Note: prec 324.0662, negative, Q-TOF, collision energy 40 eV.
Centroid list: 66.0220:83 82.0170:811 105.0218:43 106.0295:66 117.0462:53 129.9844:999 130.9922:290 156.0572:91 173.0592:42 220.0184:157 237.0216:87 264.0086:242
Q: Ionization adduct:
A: [M-H]-
Q: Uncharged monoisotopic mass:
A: 325.0732
Q: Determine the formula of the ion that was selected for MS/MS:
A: C13H14N3O5S-
Q: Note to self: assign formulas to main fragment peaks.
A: 264.0086 C10H6N3O4S-; 130.9922 C3H3N2O2S-; 129.9844 C3H2N2O2S-
Q: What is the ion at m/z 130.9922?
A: C3H3N2O2S-
Q: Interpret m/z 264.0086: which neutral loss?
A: C3H8O
Q: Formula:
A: C13H15N3O5S
Q: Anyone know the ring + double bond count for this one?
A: 8
Q: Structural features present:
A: carboxylic acid, aniline nitrogen, sulfonamide, benzene ring, imidazole
Q: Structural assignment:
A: CCCOc1ccc(C(=O)O)cc1NS(=O)(=O)c1c[nH]cn1
Q: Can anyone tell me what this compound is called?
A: 3-(1H-imidazole-4-sulfonamido)-4-propoxybenzoic acid
